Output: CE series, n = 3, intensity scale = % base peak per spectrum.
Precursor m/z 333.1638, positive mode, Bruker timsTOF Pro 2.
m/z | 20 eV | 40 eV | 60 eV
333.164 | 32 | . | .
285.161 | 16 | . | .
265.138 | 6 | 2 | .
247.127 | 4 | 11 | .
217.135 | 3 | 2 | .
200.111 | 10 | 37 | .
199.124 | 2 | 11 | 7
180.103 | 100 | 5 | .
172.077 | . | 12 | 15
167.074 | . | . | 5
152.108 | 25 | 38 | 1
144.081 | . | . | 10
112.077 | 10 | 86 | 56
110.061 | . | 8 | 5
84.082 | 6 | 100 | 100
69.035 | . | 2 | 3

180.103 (C10H14NO2+) dominates at low energy and 84.082 (C5H10N+) at high energy.
Precursor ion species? [M+H]+
Main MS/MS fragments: 285.161 C17H21N2O2+, 247.127 C14H19N2S+, 199.124 C13H15N2+, 180.103 C10H14NO2+, 172.077 C11H10NO+, 152.108 C9H14NO+, 144.081 C10H10N+, 112.077 C6H10NO+
What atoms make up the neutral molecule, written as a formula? C18H24N2O2S
Putative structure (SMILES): CSCc1cccc(NC(=O)C2CCCN(C(=O)C3CC3)C2)c1
Best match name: 1-cyclopropanecarbonyl-N-{3-[(methylsulfanyl)methyl]phenyl}piperidine-3-carboxamide
